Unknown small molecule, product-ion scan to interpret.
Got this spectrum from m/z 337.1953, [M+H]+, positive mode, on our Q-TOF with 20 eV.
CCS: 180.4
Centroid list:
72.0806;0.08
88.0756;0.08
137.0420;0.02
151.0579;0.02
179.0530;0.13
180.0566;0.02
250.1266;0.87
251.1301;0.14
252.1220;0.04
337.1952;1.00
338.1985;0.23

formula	C18H28N2O2S
smiles	Cc1ccc(SCCC(=O)NCC(C)(C)N2CCOCC2)cc1
